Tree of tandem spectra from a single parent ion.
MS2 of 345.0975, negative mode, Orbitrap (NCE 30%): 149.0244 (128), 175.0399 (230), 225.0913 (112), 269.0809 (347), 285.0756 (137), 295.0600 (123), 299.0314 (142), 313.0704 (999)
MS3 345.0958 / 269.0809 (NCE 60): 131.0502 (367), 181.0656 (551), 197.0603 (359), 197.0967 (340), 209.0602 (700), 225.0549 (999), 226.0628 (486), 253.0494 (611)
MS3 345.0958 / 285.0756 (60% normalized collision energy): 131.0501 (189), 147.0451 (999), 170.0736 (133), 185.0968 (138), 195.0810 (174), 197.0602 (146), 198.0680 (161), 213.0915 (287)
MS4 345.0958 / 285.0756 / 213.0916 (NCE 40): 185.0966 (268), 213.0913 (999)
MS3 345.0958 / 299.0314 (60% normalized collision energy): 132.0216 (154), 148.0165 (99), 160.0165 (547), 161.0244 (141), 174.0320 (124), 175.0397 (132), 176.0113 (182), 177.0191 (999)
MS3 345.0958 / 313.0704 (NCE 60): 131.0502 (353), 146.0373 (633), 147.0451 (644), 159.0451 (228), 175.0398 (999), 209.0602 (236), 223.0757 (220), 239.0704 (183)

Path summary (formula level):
C18H17O7-, minus C2H4O3 gives C16H13O4-
C18H17O7-, minus C2H4O2 gives C16H13O5-, minus C2O3 gives C14H13O2-
C18H17O7-, minus CH4O gives C17H13O6-
- PRECURSOR_TYPE: [M-H]-
- Candidate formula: C18H18O7
- Translate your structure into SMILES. COCc1c(O)cc(C)cc1Oc1c(C)c2c(c(O)c1O)C(=O)OC2
